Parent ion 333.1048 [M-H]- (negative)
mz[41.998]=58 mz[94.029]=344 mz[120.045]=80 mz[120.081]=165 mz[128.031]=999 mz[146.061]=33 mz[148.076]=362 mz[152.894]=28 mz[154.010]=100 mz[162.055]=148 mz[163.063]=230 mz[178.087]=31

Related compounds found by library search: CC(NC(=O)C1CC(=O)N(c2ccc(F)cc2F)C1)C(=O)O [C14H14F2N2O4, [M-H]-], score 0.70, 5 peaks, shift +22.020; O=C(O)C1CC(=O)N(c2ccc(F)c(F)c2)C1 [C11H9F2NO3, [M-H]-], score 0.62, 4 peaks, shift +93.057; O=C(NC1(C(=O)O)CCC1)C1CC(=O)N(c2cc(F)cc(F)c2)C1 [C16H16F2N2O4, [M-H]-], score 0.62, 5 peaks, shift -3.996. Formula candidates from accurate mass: C17H16F2N2O3 (-2.5 ppm), C8H24ClN6O2PS (+3.9 ppm), C19H20ClFO2 (-4.5 ppm); 40 CHNOPSFCl formulas within 5 ppm. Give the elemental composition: C17H16F2N2O3. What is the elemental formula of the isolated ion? C17H15F2N2O3-. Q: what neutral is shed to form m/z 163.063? C8H6F2NO. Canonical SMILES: COc1cc(=O)n2c(c1C(=O)Nc1cc(F)cc(F)c1)CCCC2. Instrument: Orbitrap ID-X. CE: NCE 60%.
